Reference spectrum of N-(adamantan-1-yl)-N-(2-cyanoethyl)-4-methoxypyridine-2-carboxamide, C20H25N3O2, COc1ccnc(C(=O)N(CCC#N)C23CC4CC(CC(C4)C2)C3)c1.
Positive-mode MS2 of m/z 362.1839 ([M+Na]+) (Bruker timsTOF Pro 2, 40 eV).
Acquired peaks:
362.183 100.0
135.117 95.1
187.048 78.5
228.075 30.4
175.048 22.2
107.086 8.2
79.054 4.7
93.071 4.4
